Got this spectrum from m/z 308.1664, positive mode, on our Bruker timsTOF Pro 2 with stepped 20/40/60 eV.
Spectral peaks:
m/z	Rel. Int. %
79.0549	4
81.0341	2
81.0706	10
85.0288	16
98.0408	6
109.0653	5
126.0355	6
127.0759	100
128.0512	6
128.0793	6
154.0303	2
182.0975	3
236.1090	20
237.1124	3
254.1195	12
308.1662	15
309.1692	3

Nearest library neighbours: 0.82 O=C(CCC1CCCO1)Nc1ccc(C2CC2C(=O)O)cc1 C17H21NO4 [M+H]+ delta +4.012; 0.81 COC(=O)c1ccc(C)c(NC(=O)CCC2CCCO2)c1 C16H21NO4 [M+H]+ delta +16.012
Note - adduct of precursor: [M+H]+
Give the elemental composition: C17H22FNO3
Identify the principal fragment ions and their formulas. 254.1195 C13H17FNO3+; 236.1090 C13H15FNO2+; 128.0512 C6H7FNO+; 127.0759 C7H11O2+; 126.0355 C6H5FNO+; 98.0408 C5H5FN+; 85.0288 C4H5O2+; 81.0706 C6H9+
Connectivity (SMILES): C(CC1CCCO1)C(=O)Nc1ccc(F)cc1OCC1CC1
